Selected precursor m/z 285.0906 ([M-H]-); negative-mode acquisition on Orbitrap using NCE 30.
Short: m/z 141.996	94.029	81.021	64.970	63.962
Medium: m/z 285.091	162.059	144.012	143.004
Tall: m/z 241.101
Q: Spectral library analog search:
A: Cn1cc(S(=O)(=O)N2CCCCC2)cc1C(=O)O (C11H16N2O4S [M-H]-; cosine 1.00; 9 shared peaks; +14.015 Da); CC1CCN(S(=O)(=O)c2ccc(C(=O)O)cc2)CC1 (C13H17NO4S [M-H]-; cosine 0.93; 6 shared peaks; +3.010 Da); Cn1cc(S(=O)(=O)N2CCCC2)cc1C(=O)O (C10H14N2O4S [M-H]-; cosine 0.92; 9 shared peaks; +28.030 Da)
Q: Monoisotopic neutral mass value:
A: 286.0987
Q: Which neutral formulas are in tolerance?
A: C9H16F2N2O6 (+0.8 ppm), C12H18N2O4S (-3.0 ppm), C16H10N6 (+4.1 ppm); 21 CHNOPSFCl formulas within 5 ppm
Q: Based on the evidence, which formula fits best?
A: C12H18N2O4S
Q: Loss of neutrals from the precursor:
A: CO2 (carbon dioxide) to 241.101
Q: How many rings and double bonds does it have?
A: 5
Q: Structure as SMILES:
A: CC1CCCN(S(=O)(=O)c2cc(C(=O)O)n(C)c2)C1
Q: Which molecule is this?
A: 1-METHYL-4-[(3-METHYLPIPERIDIN-1-YL)SULFONYL]-1H-PYRROLE-2-CARBOXYLIC ACID
